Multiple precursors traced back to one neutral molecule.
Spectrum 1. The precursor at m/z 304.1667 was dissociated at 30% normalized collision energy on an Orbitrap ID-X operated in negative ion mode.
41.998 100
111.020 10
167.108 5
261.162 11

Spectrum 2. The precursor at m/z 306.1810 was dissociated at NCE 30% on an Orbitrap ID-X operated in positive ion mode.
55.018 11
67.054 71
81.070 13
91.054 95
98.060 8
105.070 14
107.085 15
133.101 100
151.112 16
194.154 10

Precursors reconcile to 305.1740 from 304.1667 as [M-H]-; 305.1737 from 306.1810 as [M+H]+.
1. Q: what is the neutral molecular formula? C16H23N3O3
2. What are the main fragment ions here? from the [M+H]+ precursor, 151.112 C10H15O+, 133.101 C10H13+, 107.085 C8H11+, 91.054 C7H7+, 67.054 C5H7+
3. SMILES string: O=C(NCCn1ccc(=O)[nH]c1=O)C1CC1C1CCCCC1
